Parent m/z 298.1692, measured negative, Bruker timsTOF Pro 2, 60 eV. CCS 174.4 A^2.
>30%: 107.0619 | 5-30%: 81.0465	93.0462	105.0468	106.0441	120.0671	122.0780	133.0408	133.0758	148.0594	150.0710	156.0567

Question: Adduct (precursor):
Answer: [M-H]-
Question: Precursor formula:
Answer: C16H20N5O-
Question: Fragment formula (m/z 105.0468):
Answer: C6H5N2-
Question: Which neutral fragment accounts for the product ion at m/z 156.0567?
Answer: C7H14N2O
Question: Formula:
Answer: C16H21N5O
Question: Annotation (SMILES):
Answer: Cn1nccc1C1CCCN(C(=O)c2n[nH]c3c2CCC3)C1
